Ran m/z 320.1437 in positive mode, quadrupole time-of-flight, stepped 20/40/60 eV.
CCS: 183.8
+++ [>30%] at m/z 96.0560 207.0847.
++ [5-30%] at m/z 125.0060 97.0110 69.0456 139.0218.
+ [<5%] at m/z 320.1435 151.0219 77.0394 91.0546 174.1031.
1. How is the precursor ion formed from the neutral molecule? [M+H]+
2. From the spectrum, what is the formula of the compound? C16H21N3O2S
3. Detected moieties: sulfone; benzene ring
4. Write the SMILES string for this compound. Cn1ncc(CS(=O)(=O)c2ccc(C3CCCCC3)cc2)n1
